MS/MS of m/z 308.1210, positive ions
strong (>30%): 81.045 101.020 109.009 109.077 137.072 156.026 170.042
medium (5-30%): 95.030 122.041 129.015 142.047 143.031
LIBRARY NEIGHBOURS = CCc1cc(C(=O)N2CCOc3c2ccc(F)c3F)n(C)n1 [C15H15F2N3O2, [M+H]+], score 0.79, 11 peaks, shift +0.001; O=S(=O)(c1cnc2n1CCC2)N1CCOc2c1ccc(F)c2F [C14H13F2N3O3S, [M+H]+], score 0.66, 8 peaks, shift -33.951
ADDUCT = [M+H]+
CANDIDATE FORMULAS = C15H15F2N3O2 (+1.6 ppm), C13H20F2NO3P (-3.8 ppm), C9H18ClN7O3 (-7.3 ppm), C8H20F3N5S2 (+8.1 ppm); 37 CHNOPSFCl formulas within 10 ppm
FORMULA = C15H15F2N3O2
PRECURSOR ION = C15H16F2N3O2+
FRAGMENTS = 170.042 C8H6F2NO+, 156.026 C7H4F2NO+, 143.031 C7H5F2O+, 101.020 C5H3F2+, 81.045 C4H5N2+
SMILES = CCc1cc(C(=O)N2CCOc3c(F)ccc(F)c32)n(C)n1
INSTRUMENT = Bruker timsTOF Pro 2
COLLISION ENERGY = 60 eV
CCS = 164.9
